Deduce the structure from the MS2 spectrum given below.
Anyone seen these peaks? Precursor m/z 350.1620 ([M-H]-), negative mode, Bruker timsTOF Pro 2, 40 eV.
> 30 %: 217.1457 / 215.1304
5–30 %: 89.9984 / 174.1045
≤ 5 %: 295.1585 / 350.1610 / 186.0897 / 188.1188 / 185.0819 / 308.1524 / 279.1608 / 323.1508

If [M-H]- is correct, the neutral compound is 350.1620 + 1.0073 = 351.1693 Da.
With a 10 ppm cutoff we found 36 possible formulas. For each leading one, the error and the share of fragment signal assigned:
C19H21N5O2 -0.7 ppm, 100%
C18H25NO6 +3.1 ppm, 100%
C16H22FN5O3 -4.0 ppm, 100%
C17H26N3O3P -5.4 ppm, 100%
Candidates C19H21N5O2 and C18H25NO6 explain the spectrum equally; C19H21N5O2 is correct (-0.7 ppm, RDBE 12).
Going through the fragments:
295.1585 C17H19N4O-, loss of C2HNO
217.1457 C12H17N4-, loss of C7H3NO2
215.1304 C12H15N4-, loss of C7H5NO2
174.1045 C10H12N3-, loss of C9H8N2O2
89.9984 C5NO-, loss of C14H20N4O
Our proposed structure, Cc1oc(C#N)cc1C(=O)N1CC(c2nc(C3CC3)n[nH]2)C(C2CC2)C1, matches the formula C19H21N5O2.
